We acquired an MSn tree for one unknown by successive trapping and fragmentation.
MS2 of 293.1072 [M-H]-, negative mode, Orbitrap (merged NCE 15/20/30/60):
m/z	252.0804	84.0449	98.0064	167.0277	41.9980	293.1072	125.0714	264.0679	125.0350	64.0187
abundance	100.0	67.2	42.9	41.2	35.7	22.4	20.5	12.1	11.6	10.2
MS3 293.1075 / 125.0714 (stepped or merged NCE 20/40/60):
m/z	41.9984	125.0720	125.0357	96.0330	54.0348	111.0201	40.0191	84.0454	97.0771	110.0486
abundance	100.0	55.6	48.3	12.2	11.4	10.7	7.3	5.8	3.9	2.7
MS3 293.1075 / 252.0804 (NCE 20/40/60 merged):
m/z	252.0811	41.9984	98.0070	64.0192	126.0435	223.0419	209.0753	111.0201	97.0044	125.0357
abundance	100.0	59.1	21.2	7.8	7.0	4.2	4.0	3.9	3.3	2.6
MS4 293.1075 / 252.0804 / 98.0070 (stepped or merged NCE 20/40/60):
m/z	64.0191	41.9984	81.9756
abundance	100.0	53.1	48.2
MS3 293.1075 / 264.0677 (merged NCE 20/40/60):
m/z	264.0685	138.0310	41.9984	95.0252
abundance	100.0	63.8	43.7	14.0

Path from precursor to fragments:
C13H17N4O2S-, minus C7H8N2OS gives C6H9N2O-
C13H17N4O2S-, minus C2H3N gives C11H14N3O2S-, minus C7H10N2O2 gives C4H4NS-
C13H17N4O2S-, minus C2H5 gives C11H12N4O2S-
{"formula": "C13H18N4O2S", "smiles": "CCc1onc(C)c1NC(=O)NC(C)c1ncc(C)s1"}
